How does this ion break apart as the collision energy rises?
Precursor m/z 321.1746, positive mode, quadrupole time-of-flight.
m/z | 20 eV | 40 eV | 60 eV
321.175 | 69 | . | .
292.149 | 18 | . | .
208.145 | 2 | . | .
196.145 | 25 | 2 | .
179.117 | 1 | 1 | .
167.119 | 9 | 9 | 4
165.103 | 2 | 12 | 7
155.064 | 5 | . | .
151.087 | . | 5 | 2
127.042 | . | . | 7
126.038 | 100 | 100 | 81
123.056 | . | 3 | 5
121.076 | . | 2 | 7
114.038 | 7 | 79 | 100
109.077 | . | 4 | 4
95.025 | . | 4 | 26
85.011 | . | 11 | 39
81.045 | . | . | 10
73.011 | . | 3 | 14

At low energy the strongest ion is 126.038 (C6H8NS+), but at high energy 114.038 (C5H8NS+) outgrows it.
Q: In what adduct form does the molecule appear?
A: [M+H]+
Q: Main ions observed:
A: 292.149 C15H22N3OS+, 196.145 C10H18N3O+, 165.103 C9H13N2O+, 126.038 C6H8NS+, 114.038 C5H8NS+, 95.025 C4H3N2O+
Q: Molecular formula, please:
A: C16H24N4OS
Q: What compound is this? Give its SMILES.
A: CCn1nccc1C1OCCC1CNCc1sc(C)nc1C
